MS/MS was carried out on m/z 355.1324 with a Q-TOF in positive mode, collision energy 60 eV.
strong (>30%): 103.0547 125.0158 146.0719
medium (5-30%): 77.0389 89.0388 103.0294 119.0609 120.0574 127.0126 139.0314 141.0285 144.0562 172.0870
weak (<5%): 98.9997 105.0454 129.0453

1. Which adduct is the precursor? [M+H]+
2. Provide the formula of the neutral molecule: C19H19ClN4O
3. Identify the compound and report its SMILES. N#Cc1ccnc(N2CCN(C(=O)CCc3ccc(Cl)cc3)CC2)c1
